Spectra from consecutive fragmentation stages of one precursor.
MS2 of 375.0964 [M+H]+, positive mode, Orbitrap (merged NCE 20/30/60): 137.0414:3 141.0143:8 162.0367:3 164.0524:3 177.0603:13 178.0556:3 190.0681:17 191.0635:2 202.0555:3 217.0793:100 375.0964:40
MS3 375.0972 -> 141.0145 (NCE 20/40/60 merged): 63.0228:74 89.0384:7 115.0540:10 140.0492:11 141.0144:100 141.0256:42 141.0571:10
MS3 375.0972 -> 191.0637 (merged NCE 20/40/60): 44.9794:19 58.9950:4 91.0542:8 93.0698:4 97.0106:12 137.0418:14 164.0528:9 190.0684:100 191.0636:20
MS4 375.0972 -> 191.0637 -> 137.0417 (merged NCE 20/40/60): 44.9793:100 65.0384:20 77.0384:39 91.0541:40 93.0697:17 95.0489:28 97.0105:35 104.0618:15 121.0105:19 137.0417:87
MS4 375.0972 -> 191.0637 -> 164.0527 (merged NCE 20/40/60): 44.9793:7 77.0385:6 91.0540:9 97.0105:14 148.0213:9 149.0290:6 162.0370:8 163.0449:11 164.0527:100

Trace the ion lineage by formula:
C19H17F2N2O2S+ -(C12H14N2OS)-> C7H3F2O+
C19H17F2N2O2S+ -(C9H6F2O2)-> C10H11N2S+ -(C2H2N2)-> C8H9S+
C19H17F2N2O2S+ -(C9H6F2O2)-> C10H11N2S+ -(CHN)-> C9H10NS+
What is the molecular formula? C19H16F2N2O2S. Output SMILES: Fc1cccc(F)c1C(=O)OC1CN(c2nc3c(C)ccc(C)c3s2)C1.
